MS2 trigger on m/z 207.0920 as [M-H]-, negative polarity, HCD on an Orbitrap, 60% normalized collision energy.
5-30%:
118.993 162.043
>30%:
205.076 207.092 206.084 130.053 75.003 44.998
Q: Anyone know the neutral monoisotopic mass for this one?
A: 208.1000
Q: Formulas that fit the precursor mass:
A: C6H16N4O2S (-0.6 ppm), C14H12N2 (-3.7 ppm)
Q: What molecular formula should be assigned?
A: C14H12N2
Q: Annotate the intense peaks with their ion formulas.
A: 130.053 C8H6N2-
Q: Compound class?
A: Organoheterocyclic compounds > Benzimidazoles
Q: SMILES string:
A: c1ccc(Cc2nc3ccccc3[nH]2)cc1
Q: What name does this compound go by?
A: Bendazol
Q: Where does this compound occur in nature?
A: Illicium verum
